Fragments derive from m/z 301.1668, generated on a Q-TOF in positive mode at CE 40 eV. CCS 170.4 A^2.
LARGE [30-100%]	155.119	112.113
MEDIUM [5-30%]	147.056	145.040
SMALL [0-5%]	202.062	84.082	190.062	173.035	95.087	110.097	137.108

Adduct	[M+H]+
Formula	C16H20N4O2
Diagnostic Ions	84.082 = tetrahydropyridinium (piperidine type)
Smiles	O=C(NCCC1CCNCC1)c1nc2ccccc2c(=O)[nH]1
Name	4-oxo-N-[2-(piperidin-4-yl)ethyl]-3,4-dihydroquinazoline-2-carboxamide
